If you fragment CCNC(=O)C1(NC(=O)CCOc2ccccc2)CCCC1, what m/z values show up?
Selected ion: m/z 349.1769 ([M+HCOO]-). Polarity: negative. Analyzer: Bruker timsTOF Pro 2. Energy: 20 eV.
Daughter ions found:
large (> 30 %) | 209.1280 93.0335
medium (5–30 %) | 303.1716
Ion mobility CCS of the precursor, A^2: 184.4
